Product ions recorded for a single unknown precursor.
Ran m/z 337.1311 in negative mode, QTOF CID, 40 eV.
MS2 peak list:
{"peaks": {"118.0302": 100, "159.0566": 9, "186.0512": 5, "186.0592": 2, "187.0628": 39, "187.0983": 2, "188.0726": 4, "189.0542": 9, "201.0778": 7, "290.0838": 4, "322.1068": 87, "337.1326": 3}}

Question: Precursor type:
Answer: [M-H]-
Question: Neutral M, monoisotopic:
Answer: 338.1379
Question: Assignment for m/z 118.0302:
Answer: C7H4NO-
Question: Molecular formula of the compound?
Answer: C18H18N4O3
Question: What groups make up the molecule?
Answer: amide, methoxy, benzene ring
Question: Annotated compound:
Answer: 2-methoxy-N-{[5-(4-methoxyphenyl)-1H-1,2,4-triazol-3-yl]methyl}benzamide
Question: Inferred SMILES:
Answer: COc1ccc(-c2nc(CNC(=O)c3ccccc3OC)n[nH]2)cc1
